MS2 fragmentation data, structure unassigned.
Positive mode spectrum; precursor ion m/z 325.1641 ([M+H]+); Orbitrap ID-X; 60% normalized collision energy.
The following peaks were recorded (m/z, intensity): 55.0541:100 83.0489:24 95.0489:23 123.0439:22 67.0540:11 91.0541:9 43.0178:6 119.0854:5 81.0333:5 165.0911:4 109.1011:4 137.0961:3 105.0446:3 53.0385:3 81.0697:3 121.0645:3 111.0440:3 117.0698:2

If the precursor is [M+H]+, then M = 325.1641 - 1.0073 = 324.1568 Da.
16 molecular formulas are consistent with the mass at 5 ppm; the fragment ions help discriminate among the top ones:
C11H17FN10O -0.8 ppm, 88%
C17H24O6 -1.4 ppm, 99%
C18H25FO2S +2.8 ppm, 99%
Parsimony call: C17H24O6 (-1.4 ppm, RDBE 6) beats C18H25FO2S, which covers the fragments equally but needs more heteroatom kinds.
The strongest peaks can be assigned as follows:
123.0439 C7H7O2+, loss of C10H18O4
95.0489 C6H7O+, loss of C11H18O5
83.0489 C5H7O+, loss of C12H18O5
67.0540 C5H7+, loss of C12H18O6
55.0541 C4H7+, loss of C13H18O6
Annotated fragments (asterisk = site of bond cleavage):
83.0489 *C(=O)C(C)=CC
55.0541 *C(C)=CC
What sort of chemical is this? Prenol lipids / Monoterpenoids
Known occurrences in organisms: Sphaeranthus suaveolens
Structure: CC=C(C)C(=O)OC1C=C(CO)C(=O)C(OC(C)=O)C1C(C)C (C17H24O6).
